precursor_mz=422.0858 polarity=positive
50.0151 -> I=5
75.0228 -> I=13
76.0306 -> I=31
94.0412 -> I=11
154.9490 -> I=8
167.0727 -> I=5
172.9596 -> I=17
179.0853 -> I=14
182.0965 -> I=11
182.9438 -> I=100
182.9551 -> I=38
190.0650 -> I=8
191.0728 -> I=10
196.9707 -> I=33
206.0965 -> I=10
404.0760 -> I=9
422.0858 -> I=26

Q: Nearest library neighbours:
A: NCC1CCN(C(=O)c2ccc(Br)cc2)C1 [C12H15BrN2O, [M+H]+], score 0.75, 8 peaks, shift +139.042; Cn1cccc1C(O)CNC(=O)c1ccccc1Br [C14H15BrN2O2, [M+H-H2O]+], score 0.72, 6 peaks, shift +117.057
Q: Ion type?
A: [M+H]+
Q: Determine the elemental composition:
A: C22H20BrN3O
Q: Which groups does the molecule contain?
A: amide, benzene ring, aryl bromide
Q: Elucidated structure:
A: CC1(C)Cc2c(ccc3ccccc23)C(NNC(=O)c2ccc(Br)cc2)=N1
Q: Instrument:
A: Orbitrap ID-X, MSn scans merged into one pseudo-MS2
Q: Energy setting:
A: NCE 20/40/45/60 merged
